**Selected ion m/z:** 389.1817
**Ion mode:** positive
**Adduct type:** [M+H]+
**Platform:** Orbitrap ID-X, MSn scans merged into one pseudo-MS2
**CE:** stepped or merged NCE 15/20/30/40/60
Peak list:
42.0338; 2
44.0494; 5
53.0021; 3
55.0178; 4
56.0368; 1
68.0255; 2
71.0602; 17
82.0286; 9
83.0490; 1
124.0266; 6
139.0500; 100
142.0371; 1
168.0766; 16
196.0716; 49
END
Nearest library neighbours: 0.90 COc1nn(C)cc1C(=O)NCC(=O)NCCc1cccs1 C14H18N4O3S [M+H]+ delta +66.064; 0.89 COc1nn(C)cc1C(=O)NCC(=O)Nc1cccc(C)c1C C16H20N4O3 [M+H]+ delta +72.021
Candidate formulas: C19H24N4O5 (-0.6 ppm), C14H33ClN4O2S2 (+2.8 ppm), C16H25FN4O6 (-3.6 ppm), C12H21F5N8O (-3.7 ppm); 47 CHNOPSFCl formulas within 5 ppm
Formula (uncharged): C19H24N4O5
Annotate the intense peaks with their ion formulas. 196.0716 C8H10N3O3+, 139.0500 C6H7N2O2+, 71.0602 C3H7N2+
Any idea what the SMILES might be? CCCCOC(=O)c1ccc(NC(=O)CNC(=O)c2cn(C)nc2OC)cc1
